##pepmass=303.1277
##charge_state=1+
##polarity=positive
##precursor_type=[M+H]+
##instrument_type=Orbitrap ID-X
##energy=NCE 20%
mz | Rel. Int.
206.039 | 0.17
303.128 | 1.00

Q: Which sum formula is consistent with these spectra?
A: C15H18N4OS
Q: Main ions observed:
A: 206.039 C9H8N3OS+
Q: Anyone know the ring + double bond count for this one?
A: 9
Q: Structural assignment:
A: Cc1nc(N)c2c(C)c(C(=O)N3CCCC4CC43)sc2n1
